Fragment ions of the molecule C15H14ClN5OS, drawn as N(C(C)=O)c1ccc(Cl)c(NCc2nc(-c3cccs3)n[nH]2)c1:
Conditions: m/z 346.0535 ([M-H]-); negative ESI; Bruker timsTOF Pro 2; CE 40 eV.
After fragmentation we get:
105.046 / 0.07 (C6H5N2-)
141.022 / 0.98 (C6H6ClN2-)
147.056 / 0.05 (C8H7N2O-)
150.013 / 0.07 (C6H4N3S-)
163.021 / 0.07
183.033 / 1.00 (C8H8ClN2O-)
268.067 / 0.10 (C13H10N5S-)
304.042 / 0.04 (C13H11ClN5S-)
310.077 / 0.03 (C15H12N5OS-)
CCS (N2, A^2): 182.9
